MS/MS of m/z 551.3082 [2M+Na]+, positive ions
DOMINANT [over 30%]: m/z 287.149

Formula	C13H20N4O2
Precursor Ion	C26H40N8NaO4+
Instrument	Bruker timsTOF Pro 2
Collision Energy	20 eV
Ccs	248.3
